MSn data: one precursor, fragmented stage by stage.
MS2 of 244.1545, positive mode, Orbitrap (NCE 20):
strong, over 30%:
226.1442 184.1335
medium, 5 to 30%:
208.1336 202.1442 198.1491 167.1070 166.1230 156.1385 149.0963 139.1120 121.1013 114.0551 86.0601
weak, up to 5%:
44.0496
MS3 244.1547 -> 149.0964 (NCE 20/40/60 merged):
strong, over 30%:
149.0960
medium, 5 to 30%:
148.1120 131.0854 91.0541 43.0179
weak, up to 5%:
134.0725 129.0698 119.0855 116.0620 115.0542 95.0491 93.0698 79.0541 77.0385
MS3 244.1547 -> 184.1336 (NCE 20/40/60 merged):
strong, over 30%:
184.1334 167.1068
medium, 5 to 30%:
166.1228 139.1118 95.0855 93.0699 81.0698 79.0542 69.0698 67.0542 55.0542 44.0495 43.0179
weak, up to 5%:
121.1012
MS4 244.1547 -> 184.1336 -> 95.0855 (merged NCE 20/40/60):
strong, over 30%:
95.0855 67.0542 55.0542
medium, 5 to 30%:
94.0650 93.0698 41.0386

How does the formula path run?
C12H22NO4+ -(C2H9NO3)-> C10H13O+
C12H22NO4+ -(C2H4O2)-> C10H18NO2+ -(C3H7NO2)-> C7H11+
adduct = [M+H]+
formula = C12H21NO4
name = 8-acetamido-2-methyl-7-oxononanoic acid
smiles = CC(=O)NC(C)C(=O)CCCCC(C)C(=O)O
